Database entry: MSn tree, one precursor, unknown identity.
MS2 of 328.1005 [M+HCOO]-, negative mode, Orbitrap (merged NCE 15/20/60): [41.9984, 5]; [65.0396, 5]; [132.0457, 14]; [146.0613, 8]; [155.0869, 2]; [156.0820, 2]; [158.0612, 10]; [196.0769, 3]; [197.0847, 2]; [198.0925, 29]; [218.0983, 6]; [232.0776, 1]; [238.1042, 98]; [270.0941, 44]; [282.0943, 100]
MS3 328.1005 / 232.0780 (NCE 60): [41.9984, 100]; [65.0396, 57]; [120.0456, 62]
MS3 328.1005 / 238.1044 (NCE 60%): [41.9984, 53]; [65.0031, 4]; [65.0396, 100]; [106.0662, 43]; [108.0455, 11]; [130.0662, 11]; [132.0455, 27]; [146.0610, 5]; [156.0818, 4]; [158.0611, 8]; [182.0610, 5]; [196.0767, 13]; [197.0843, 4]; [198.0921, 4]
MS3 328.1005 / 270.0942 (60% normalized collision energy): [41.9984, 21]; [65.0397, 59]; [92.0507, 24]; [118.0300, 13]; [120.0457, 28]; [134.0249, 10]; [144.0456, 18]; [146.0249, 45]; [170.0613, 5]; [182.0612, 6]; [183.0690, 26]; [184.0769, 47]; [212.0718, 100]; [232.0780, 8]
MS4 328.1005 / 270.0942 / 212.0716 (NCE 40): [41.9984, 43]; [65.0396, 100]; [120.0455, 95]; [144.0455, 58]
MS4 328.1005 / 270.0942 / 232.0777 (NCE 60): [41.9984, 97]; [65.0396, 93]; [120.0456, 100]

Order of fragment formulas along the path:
C15H16F2NO5-, minus C2H5FO3 gives C13H11FNO2-
C15H16F2NO5-, minus C2H2O4 gives C13H14F2NO-
C15H16F2NO5-, minus C2H2O2 gives C13H14F2NO3-, minus FH3O gives C13H11FNO2-
{"formula": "C14H15F2NO3", "smiles": "CC(F)(F)C1(C(=O)Nc2cccc(CC(=O)O)c2)CC1"}
